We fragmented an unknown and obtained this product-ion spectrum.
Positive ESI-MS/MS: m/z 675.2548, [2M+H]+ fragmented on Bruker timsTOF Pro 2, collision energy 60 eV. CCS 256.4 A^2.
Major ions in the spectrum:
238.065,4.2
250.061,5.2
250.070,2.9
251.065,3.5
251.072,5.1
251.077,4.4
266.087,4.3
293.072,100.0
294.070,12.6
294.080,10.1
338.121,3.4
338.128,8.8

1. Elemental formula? C19H16FN3O2
2. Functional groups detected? amide; benzene ring; pyridine; aryl fluoride
3. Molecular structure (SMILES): CN(C)C(=O)c1cccc(NC(=O)c2cnc3ccc(F)cc3c2)c1
